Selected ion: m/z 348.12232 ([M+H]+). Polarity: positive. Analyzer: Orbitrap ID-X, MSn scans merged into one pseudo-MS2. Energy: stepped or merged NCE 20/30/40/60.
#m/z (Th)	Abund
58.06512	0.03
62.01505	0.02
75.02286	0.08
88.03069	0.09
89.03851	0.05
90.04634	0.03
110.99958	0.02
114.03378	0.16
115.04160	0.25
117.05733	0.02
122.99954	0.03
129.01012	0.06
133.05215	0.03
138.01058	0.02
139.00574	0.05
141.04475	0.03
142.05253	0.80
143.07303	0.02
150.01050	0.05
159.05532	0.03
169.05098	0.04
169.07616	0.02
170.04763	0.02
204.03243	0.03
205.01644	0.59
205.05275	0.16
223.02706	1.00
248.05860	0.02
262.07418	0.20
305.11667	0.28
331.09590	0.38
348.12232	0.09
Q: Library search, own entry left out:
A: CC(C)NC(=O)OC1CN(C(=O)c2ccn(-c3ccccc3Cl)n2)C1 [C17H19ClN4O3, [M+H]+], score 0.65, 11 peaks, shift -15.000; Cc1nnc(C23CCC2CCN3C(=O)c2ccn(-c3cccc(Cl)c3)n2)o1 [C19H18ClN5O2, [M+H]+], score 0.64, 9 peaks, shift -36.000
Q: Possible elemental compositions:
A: C13H21N3O6S (-0.2 ppm), C16H18ClN5O2 (+0.4 ppm), C11H21ClF3N5S (-2.3 ppm), C13H19ClFN5O3 (-2.9 ppm); 40 CHNOPSFCl formulas within 5 ppm
Q: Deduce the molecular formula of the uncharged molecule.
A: C16H18ClN5O2
Q: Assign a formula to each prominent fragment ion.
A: 331.09590 C16H16ClN4O2+; 305.11667 C15H18ClN4O+; 262.07418 C13H13ClN3O+; 205.01644 C10H6ClN2O+; 142.05253 C9H6N2+
Q: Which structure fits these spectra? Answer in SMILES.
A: NC(=O)N1CCCN(C(=O)c2ccn(-c3ccc(Cl)cc3)n2)CC1
